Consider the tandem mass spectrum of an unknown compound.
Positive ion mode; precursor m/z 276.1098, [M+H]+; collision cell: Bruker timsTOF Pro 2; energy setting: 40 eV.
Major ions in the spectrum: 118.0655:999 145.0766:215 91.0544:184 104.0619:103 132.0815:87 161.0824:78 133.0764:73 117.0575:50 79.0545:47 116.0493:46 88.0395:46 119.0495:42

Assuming [M+H]+, subtracting the adduct gives 276.1098 - 1.0073 = 275.1025 Da for the neutral.
formula_candidates=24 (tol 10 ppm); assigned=C12H13N5O3; error=+2.5 ppm; rdbe=9
Observed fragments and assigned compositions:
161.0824 C8H9N4+, loss of C4H5NO3
91.0544 C7H7+, loss of C5H7N5O3
88.0395 C3H6NO2+, loss of C9H8N4O
79.0545 C6H7+, loss of C6H7N5O3
Interpreted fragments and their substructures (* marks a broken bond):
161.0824 *n1nnc(-c2ccc(C)cc2)n1
91.0544 *c1ccc(C)cc1
88.0395 *C(=O)CNC(*)=O
79.0545 *c1ccc(*)cc1
Answer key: 2-{2-[5-(4-methylphenyl)-2H-1,2,3,4-tetrazol-2-yl]acetamido}acetic acid (C12H13N5O3); SMILES Cc1ccc(-c2nnn(CC(=O)NCC(=O)O)n2)cc1
